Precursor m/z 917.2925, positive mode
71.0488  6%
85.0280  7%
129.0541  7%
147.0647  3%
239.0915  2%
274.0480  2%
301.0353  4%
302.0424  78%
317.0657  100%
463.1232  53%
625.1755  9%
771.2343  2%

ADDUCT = [M+H]+
NEUTRAL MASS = 916.2849
FORMULA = C40H52O24
FRAGMENTS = 463.1232 C22H23O11+; 129.0541 C6H9O3+; 85.0280 C4H5O2+; 71.0488 C4H7O+
CLASS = Flavonoid glycosides
GROUPS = phenol; alcohol; methoxy; glycoside; benzene ring
SMILES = O(CC1OC(Oc2c(-c3ccc(O)cc3)oc3cc(OC4OC(C)C(O)C(O)C4O)c(OC)c(O)c3c2=O)C(OC2OC(C)C(O)C(O)C2O)C(O)C1O)C1OC(C)C(O)C(O)C1O
INSTRUMENT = Orbitrap ID-X
COLLISION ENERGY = stepped or merged NCE 15/20/60
